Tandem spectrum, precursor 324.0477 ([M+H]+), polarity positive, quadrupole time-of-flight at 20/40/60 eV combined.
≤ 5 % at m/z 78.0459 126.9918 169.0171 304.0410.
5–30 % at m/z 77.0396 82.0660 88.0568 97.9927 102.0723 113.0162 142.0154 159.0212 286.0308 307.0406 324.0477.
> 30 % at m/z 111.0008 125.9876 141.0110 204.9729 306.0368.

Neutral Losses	H2O (water) to 306.0368; FH (hydrogen fluoride) to 304.0410
Formula	C12H15ClFNO4S
Smiles	COc1ccc(Cl)c(S(=O)(=O)N2CC(F)CC2CO)c1
Name	[(2S,4S)-1-(2-chloro-5-methoxybenzenesulfonyl)-4-fluoropyrrolidin-2-yl]methanol
